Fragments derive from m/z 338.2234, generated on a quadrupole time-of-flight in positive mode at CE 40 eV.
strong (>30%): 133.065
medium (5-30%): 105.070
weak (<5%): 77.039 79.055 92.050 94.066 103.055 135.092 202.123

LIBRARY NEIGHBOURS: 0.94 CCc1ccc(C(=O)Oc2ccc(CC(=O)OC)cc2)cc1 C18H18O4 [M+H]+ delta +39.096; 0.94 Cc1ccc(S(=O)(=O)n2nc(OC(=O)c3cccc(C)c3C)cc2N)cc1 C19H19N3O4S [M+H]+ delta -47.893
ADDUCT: [M+H]+
FORMULA: C21H27N3O
FRAGMENTS: 133.065 C9H9O+; 105.070 C8H9+; 94.066 C6H8N+; 92.050 C6H6N+; 79.055 C6H7+
NAME: {[1-(3,4-dimethylbenzoyl)pyrrolidin-3-yl]methyl}(methyl)[(pyridin-3-yl)methyl]amine
SMILES: c1(C)ccc(C(=O)N2CCC(CN(C)Cc3cccnc3)C2)cc1C
